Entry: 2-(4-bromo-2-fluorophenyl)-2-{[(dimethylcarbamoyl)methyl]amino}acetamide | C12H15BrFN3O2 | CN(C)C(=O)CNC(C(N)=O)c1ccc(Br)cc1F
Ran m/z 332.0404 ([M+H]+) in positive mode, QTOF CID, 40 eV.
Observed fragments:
[86.060 | 9 C4H8NO+; 96.037 | 4 C6H5F+; 135.049 | 8 C8H6FN+; 151.043 | 13 C8H6FNO+; 186.956 | 100 C7H5BrF+; 201.967 | 59 C7H6BrFN+; 213.966 | 78 C8H6BrFN+; 229.998 | 6 C9H10BrFN+; 231.996 | 8; 241.961 | 3 C9H6BrFNO+; 287.019 | 28 C11H13BrFN2O+]
Ion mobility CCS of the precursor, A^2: 166.5
